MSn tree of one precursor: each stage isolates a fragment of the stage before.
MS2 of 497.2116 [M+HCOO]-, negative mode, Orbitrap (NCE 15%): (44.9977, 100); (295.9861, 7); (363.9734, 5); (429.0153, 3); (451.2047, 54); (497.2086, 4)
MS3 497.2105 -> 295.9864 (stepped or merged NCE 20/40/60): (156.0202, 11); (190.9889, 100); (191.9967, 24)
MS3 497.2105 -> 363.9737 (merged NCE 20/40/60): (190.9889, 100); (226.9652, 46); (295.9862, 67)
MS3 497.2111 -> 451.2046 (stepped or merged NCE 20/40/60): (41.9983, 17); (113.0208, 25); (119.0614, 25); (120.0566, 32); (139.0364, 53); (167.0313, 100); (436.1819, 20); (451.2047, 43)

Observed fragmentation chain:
C25H27F2N6O3- -(CH2O2)-> C24H25F2N6O-
formula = C24H26F2N6O
smiles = CC(NC(=O)CCc1ccc(F)c(F)c1)c1cncc(N2CCN(c3ccccn3)CC2)n1
